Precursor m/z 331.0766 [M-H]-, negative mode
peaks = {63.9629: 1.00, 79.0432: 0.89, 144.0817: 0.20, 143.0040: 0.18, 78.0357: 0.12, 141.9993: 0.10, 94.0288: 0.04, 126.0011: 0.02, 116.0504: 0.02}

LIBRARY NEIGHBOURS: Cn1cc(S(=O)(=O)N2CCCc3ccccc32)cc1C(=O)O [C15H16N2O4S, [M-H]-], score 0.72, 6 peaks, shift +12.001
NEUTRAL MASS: 332.0831
FORMULA: C16H16N2O4S
FRAGMENTS: 144.0817 C10H10N-, 79.0432 C5H5N-, 63.9629 O2S-
GROUPS: carboxylic acid; aniline nitrogen; sulfonamide; benzene ring
SMILES: Cn1cc(S(=O)(=O)N2CC3(CC3)c3ccccc32)cc1C(=O)O
INSTRUMENT: Bruker timsTOF Pro 2
COLLISION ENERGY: 60 eV
CCS: 174.0
